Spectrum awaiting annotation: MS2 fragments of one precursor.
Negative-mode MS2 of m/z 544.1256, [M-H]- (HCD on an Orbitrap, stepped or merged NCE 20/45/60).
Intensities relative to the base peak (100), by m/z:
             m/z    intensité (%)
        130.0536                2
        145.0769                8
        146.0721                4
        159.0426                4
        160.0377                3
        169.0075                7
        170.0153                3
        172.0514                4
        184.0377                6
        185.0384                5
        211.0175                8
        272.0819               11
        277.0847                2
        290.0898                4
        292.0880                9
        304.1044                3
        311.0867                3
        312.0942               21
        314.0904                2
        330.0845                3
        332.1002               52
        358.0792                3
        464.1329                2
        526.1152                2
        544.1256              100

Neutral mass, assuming [M-H]-: 544.1256 + 1.0073 = 545.1329 Da.
formula_candidates=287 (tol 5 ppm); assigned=C25H22F3N5O4S; error=-2.9 ppm; rdbe=16
Explained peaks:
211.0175 C8H7N2O3S-, loss of C17H14F3N3O
169.0075 C6H5N2O2S-, loss of C19H16F3N3O2
Fragment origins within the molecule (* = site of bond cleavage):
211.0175 *C(=O)NCc1ccc(S(C)(=O)=O)cn1
169.0075 *NCc1ccc(S(*)(=O)=O)cn1
Output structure Cc1c(-c2ccnn2C)cc(C(=O)NCc2ccc(S(C)(=O)=O)cn2)c(=O)n1-c1cccc(C(F)(F)F)c1, formula C25H22F3N5O4S.
Identify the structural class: Pyrazolylpyridines
